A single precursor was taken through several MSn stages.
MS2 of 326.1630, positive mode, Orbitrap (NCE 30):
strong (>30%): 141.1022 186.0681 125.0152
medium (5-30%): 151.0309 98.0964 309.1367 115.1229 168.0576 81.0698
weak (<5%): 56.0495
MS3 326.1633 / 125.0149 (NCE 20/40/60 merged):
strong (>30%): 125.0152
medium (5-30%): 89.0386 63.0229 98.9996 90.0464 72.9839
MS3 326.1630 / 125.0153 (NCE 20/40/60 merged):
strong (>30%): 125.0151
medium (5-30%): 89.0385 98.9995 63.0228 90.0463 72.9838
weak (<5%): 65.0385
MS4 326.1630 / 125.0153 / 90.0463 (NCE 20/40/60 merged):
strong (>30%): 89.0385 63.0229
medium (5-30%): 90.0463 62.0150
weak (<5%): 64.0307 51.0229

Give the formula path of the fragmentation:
C16H25ClN3O2+, minus C9H19N3O2 gives C7H6Cl+, minus Cl gives C7H6+
So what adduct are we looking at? [M+H]+. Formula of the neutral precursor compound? C16H24ClN3O2. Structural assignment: NC1CCCC1CNC(=O)NCC(CO)c1ccc(Cl)cc1.
